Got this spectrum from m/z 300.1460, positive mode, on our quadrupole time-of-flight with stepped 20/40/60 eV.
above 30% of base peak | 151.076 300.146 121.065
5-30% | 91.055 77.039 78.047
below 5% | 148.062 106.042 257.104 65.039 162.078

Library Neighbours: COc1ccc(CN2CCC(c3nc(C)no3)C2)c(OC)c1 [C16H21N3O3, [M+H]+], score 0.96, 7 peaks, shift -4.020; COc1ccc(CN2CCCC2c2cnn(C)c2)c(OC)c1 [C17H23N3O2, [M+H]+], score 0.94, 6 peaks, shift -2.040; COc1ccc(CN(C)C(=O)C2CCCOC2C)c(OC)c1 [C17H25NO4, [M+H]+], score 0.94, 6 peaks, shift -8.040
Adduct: [M+H]+
Formula: C15H17N5O2
Fragments: 151.076 C9H11O2+; 121.065 C8H9O+; 91.055 C7H7+
Groups: methoxy, benzene ring
Smiles: n1ncn2nc(N(C)Cc3ccc(OC)cc3OC)ccc12
